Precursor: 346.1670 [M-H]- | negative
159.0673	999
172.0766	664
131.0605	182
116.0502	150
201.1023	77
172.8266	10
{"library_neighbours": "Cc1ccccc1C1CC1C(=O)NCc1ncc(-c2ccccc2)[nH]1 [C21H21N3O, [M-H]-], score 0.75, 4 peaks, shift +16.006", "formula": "C20H21N5O", "fragments": "172.0766 C11H10NO-, 159.0673 C8H7N4-", "smiles": "c1cc(-c2nnn(CC(=O)NC3CC3c3ccccc3C)n2)ccc1C", "name": "2-[5-(4-methylphenyl)-2H-1,2,3,4-tetrazol-2-yl]-N-[2-(2-methylphenyl)cyclopropyl]acetamide", "instrument": "Bruker timsTOF Pro 2", "collision_energy": "20 eV", "ccs": "208.7"}
